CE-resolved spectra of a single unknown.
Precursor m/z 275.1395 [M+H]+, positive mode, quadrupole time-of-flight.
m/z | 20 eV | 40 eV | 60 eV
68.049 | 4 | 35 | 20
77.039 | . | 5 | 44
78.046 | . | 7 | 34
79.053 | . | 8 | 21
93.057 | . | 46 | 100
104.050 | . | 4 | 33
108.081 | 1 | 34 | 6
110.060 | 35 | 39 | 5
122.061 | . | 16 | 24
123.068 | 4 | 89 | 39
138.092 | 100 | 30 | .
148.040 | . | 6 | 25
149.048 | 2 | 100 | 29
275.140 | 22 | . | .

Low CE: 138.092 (C8H12NO+) most intense. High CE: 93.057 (C6H7N+) most intense.
Fragments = 149.048 C8H7NO2+; 148.040 C8H6NO2+; 138.092 C8H12NO+; 123.068 C7H9NO+; 122.061 C7H8NO+; 110.060 C6H8NO+; 108.081 C7H10N+; 104.050 C7H6N+
Formula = C15H18N2O3
Smiles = COc1ccc(C)cc1NC(=O)Cc1c(C)noc1C
Name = 2-(3,5-dimethyl-1,2-oxazol-4-yl)-N-(2-methoxy-5-methylphenyl)acetamide
